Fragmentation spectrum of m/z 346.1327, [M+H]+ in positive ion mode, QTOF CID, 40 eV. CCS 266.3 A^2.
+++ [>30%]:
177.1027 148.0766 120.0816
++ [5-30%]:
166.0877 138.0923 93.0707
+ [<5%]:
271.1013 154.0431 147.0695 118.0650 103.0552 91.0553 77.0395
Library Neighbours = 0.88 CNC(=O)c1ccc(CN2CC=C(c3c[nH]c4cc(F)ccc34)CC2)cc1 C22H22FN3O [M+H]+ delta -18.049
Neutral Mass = 345.1244
Formula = C18H20ClN3O2
Smiles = Cc1ccc(NC(=O)CNC(=O)c2ccc(C(C)C)cn2)c(Cl)c1
Name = N-(2-chloro-4-methylphenyl)-2-{[5-(propan-2-yl)pyridin-2-yl]formamido}acetamide
